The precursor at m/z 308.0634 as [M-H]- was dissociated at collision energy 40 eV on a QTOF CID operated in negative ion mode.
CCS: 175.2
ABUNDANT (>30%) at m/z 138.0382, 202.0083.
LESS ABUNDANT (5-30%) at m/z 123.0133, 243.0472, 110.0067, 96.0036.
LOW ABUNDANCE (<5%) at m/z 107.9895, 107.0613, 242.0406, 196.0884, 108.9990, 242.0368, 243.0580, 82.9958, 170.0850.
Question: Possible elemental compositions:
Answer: C14H16ClN3OS (+1.3 ppm), C13H21Cl2NOS (-4.6 ppm), C16H17Cl2NO (+6.3 ppm), C9H18F3NO3S2 (+8.6 ppm); 60 CHNOPSFCl formulas within 10 ppm
Question: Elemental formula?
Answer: C14H16ClN3OS
Question: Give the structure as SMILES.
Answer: CCN(Cc1ccc(Cl)s1)C(=O)c1cc(C2CC2)[nH]n1
